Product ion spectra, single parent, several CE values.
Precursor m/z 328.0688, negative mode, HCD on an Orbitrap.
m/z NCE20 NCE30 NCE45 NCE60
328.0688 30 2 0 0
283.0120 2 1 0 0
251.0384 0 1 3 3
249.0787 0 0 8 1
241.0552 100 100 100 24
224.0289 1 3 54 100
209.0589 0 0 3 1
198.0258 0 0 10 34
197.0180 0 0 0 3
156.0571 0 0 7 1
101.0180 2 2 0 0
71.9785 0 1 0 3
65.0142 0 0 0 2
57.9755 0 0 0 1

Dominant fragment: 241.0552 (C12H9N4S-) at low energy, 224.0289 (C12H6N3S-) at high energy.
adduct	[M-H]-
fragments	241.0552 C12H9N4S-; 224.0289 C12H6N3S-
formula	C15H15N5S2
smiles	CCNC(=S)NNc1ncnc2scc(-c3ccccc3)c12
